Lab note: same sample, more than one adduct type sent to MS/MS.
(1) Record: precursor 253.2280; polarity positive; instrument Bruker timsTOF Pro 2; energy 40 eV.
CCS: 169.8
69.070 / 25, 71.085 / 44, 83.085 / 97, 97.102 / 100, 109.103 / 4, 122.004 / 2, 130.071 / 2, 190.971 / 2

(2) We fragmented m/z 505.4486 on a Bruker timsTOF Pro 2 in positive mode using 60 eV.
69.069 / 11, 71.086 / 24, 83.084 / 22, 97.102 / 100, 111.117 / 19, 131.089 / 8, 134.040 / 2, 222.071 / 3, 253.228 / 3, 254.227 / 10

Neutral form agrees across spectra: 252.2207 from 253.2280 as [M+H]+; 252.2207 from 505.4486 as [2M+H]+.
{"formula": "C15H28N2O", "fragments": "from the [M+H]+ precursor, 109.103 C8H13+, 97.102 C7H13+, 83.085 C6H11+, 71.085 C5H11+, 69.070 C5H9+", "smiles": "CCC(C)(C)C1CCC(NC(=O)NC2CC2)CC1"}
